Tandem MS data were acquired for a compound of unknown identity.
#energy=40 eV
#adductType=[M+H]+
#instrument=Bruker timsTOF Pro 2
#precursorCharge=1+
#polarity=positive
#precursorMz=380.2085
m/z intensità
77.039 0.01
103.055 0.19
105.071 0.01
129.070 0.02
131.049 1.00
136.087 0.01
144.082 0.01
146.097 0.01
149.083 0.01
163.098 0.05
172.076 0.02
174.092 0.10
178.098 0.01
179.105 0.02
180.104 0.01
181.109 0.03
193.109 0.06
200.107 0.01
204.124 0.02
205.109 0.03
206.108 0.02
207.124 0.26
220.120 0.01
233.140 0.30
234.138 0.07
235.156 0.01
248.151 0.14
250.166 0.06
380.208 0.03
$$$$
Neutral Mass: 379.2008
Precursor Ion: C21H26N5O2+
Fragments: 233.140 C12H17N4O+, 207.124 C10H15N4O+, 131.049 C9H7O+
Formula: C21H25N5O2
Rdbe: 12
Groups: amide, aniline nitrogen, benzene ring, piperazine, morpholine, pyrimidine
Smiles: c1cccc2c1C(C(=O)N1CCN(c3cc(N4CCOCC4)ncn3)CC1)C2
